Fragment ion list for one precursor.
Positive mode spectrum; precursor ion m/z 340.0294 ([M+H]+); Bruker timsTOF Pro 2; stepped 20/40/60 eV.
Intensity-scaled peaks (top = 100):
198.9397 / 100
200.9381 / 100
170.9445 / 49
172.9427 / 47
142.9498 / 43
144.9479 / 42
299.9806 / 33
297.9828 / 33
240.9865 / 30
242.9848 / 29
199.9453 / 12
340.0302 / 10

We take [M+H]+, so the intact neutral weighs 340.0294 - 1.0073 = 339.0221 Da.
Elemental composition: C13H14BrN3O3, +0.8 ppm, RDBE 8.
Working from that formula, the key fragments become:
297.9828 C10H9BrN3O3+, loss of propene (C3H6)
240.9865 C10H10BrO2+, loss of C3H5N3O
198.9397 C7H4BrO2+, loss of C6H11N3O
170.9445 C6H4BrO+, loss of C7H11N3O2
142.9498 C5H4Br+, loss of C8H11N3O3
Identified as Cc1nonc1NC(=O)c1cc(Br)cc(OC(C)C)c1 (molecular formula C13H14BrN3O3).
